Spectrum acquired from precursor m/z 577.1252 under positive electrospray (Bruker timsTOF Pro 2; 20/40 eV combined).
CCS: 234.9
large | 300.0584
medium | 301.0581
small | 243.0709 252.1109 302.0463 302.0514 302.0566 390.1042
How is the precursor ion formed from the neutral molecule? [2M+Na]+. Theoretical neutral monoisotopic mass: 277.0685. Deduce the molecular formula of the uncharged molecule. C13H12FN3OS. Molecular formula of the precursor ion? C26H24F2N6NaO2S2+.
